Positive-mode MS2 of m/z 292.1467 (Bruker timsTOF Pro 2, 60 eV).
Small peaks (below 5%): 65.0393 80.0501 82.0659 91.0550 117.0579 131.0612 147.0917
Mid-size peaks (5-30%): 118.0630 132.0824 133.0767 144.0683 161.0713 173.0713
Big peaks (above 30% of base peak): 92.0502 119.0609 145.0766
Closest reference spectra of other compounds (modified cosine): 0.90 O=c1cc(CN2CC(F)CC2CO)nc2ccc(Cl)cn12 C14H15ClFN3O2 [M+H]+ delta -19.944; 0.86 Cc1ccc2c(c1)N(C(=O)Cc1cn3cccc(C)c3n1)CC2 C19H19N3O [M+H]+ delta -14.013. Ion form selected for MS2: [M+H]+. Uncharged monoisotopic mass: 291.1383. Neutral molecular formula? C15H18FN3O2. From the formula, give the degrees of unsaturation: 8. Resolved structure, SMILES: Cc1cccn2c(=O)cc(CN3CC(F)CC3CO)nc12. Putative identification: 2-{[(2S,4S)-4-fluoro-2-(hydroxymethyl)pyrrolidin-1-yl]methyl}-9-methyl-4H-pyrido[1,2-a]pyrimidin-4-one.
